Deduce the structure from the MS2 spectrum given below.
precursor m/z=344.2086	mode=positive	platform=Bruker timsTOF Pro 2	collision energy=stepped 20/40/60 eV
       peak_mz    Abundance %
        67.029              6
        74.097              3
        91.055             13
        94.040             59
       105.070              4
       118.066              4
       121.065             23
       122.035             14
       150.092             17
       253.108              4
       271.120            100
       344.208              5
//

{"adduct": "[M+H]+", "formula": "C18H25N5O2", "name": "3-amino-N-[2-(diethylamino)-2-(3-methoxyphenyl)ethyl]pyrazine-2-carboxamide", "smiles": "CCN(CC)C(CNC(=O)c1nccnc1N)c1cccc(OC)c1"}
